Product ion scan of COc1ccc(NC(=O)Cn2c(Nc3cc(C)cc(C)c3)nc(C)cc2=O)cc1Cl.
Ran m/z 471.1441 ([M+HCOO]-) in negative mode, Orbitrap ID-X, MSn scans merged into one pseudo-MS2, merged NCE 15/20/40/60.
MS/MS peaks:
- 145.0772,1.000
- 228.1142,0.760 "C13H14N3O-"
- 425.1382,0.197 "C22H22ClN4O3-"
- 268.1091,0.087 "C15H14N3O2-"
- 367.1329,0.027 "C20H20ClN4O-"
- 41.0144,0.025
